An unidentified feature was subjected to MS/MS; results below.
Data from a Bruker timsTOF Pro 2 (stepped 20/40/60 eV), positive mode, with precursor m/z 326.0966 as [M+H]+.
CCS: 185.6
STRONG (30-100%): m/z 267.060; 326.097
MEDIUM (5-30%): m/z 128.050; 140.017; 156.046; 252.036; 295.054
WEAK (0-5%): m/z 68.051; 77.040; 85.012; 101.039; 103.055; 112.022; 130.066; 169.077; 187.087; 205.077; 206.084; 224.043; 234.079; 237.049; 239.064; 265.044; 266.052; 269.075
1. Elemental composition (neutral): C17H15N3O2S
2. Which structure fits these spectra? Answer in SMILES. CNC(=O)c1ccc(C=Cc2nc(=O)c3c(C)csc3[nH]2)cc1
3. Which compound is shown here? N-methyl-4-(2-{5-methyl-4-oxo-1H,4H-thieno[2,3-d]pyrimidin-2-yl}ethenyl)benzamide
